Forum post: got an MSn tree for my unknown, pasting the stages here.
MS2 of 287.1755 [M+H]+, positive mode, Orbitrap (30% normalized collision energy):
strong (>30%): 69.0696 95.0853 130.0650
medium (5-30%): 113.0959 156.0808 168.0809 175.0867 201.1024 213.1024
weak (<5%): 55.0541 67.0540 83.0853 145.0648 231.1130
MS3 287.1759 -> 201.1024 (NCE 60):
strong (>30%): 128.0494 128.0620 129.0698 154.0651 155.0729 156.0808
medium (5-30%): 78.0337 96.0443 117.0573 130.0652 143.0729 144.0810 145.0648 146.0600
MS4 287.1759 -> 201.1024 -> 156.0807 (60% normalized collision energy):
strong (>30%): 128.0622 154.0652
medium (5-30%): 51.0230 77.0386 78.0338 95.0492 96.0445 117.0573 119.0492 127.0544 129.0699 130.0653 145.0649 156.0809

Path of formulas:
C17H23N2O2+ -(C5H10O)-> C12H13N2O+ -(CH3NO)-> C11H10N+
Question: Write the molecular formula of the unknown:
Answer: C17H22N2O2
Question: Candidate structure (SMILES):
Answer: CC1(C)CC(NC(=O)Cn2ccc3ccccc32)CCO1
